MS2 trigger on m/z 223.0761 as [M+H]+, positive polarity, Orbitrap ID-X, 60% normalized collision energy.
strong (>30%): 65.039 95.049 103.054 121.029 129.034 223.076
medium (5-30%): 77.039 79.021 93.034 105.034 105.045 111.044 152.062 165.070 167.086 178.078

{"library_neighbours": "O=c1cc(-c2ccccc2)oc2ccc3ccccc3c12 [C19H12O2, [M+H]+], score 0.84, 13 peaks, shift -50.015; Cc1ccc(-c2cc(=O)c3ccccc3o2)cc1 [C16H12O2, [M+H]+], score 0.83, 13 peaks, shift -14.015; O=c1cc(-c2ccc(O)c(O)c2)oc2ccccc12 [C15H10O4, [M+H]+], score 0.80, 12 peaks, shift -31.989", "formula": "C15H10O2", "np_class": "Shikimates and Phenylpropanoids / Flavonoids / Flavones", "smiles": "O=c1cc(-c2ccccc2)oc2ccccc12", "name": "Flavone", "reported_from": "Salvia officinalis, Medicago sativa, Grindelia hirsutula, Grindelia camporum and 3 more"}
